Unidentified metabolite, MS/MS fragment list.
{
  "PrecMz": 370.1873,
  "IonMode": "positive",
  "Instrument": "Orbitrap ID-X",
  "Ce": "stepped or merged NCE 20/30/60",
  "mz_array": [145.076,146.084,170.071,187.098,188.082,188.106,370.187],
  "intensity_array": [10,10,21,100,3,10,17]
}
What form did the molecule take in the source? [M+H]+. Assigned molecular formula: C19H23N5O3. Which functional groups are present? methoxy, aniline nitrogen, benzene ring, pyrimidine. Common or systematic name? trimetrexate. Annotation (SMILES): c1(OC)cc(NCc2ccc3nc(N)nc(N)c3c2C)cc(OC)c1OC.
